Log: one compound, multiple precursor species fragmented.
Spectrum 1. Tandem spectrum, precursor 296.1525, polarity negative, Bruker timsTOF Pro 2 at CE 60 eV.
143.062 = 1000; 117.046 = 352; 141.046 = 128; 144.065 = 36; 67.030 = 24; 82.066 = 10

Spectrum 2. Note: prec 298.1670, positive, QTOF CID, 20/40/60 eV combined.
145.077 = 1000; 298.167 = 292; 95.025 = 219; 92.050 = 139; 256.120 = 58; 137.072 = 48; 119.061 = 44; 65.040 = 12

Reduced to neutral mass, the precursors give 297.1598 from 296.1525 as [M-H]-; 297.1597 from 298.1670 as [M+H]+.
1. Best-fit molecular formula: C16H19N5O
2. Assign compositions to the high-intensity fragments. from the [M-H]- precursor, 143.062 C9H7N2-; 141.046 C9H5N2-; 117.046 C7H5N2-
3. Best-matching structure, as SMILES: CC(NC(=O)c1ccnn1C(C)C)c1nc2ccccc2[nH]1
